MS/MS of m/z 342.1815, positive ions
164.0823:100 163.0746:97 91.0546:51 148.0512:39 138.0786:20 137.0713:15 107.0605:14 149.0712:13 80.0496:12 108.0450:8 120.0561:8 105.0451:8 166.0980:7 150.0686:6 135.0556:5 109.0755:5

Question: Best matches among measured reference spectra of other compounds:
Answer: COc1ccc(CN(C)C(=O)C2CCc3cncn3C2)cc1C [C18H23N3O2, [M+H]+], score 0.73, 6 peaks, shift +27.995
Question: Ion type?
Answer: [M+H]+
Question: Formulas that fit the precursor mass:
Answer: C19H23N3O3 (+0.8 ppm), C14H29F2N3S2 (-8.4 ppm), C11H24FN5O6 (+9.3 ppm); 42 CHNOPSFCl formulas within 10 ppm
Question: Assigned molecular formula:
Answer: C19H23N3O3
Question: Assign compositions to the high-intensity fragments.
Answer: 164.0823 C8H10N3O+; 163.0746 C10H11O2+; 91.0546 C7H7+
Question: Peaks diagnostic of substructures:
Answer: 91.0546 = benzyl/tropylium
Question: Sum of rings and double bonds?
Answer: 10
Question: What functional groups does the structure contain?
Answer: amide, alcohol, benzene ring
Question: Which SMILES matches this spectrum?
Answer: Cn1nc2c(cc1=O)CN(C(=O)C(C)(O)CCc1ccccc1)CC2
Question: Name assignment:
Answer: 6-(2-hydroxy-2-methyl-4-phenylbutanoyl)-2-methyl-2H,3H,5H,6H,7H,8H-pyrido[4,3-c]pyridazin-3-one
Question: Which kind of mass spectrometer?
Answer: Bruker timsTOF Pro 2
Question: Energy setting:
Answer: 60 eV
Question: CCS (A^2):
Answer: 175.4
